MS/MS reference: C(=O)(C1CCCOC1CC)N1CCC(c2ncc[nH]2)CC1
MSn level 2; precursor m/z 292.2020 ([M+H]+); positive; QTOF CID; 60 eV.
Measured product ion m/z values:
mz	norm. int. (%)
152.1182	33
150.1032	33
135.0919	100
120.0683	30
119.0610	30
107.0606	35
106.0525	17
95.0858	13
82.0653	37
81.0451	19
71.0494	17
69.0448	22
Collision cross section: 168.2
